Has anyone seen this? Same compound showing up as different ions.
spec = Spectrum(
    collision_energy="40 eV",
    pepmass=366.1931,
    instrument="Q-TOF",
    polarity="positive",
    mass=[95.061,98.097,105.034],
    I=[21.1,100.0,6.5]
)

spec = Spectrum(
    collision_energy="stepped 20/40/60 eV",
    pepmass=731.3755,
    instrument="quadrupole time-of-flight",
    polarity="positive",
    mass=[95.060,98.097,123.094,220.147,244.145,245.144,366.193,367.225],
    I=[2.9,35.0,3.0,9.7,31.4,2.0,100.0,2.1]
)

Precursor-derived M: 365.1858 from 366.1931 as [M+H]+, 365.1841 from 731.3755 as [2M+H]+.
{"formula": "C20H23N5O2", "fragments": "from the [M+H]+ precursor, 105.034 C7H5O+; 98.097 C6H12N+; 95.061 C5H7N2+", "smiles": "Cn1cc(CC(=O)N2CCCCCC2c2noc(-c3ccccc3)n2)cn1"}
